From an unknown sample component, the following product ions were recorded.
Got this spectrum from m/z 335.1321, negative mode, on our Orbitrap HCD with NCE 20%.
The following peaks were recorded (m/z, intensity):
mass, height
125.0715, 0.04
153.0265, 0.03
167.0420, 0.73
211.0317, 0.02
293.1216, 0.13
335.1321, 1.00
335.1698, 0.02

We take [M-H]-, so the intact neutral weighs 335.1321 + 1.0073 = 336.1394 Da.
Of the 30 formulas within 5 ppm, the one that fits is C16H18F2N4O2 (-1.2 ppm, RDBE 9).
MS2 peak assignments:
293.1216 C14H15F2N4O-, loss of ketene (C2H2O)
167.0420 C8H5F2N2-, loss of C8H12N2O2
153.0265 C7H3F2N2-, loss of C9H14N2O2
125.0715 C6H9N2O-, loss of C10H8F2N2O
Bond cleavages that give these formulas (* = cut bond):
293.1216 *N1CCC(NC(=O)Cn2cnc3cc(F)c(F)cc32)CC1
167.0420 *Cn1cnc2cc(F)c(F)cc21
153.0265 *n1cnc2cc(F)c(F)cc21
Everything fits CC(=O)N1CCC(NC(=O)Cn2cnc3cc(F)c(F)cc32)CC1, a C16H18F2N4O2 molecule.
